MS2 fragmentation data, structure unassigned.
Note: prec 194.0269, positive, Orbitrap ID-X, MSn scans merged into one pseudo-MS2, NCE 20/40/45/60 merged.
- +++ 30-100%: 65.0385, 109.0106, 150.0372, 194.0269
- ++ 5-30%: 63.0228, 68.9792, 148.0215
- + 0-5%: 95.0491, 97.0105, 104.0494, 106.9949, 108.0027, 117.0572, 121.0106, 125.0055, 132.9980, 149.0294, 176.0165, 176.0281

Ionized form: [M+H]+. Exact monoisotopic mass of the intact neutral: 193.0197. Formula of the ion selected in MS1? C9H8NO2S+. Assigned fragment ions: 176.0165 C9H6NOS+; 150.0372 C8H8NS+; 149.0294 C8H7NS+; 148.0215 C8H6NS+. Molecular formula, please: C9H7NO2S. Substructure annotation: carboxylic acid, benzene ring, thiazole. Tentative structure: Cc1nc2ccc(C(=O)O)cc2s1.
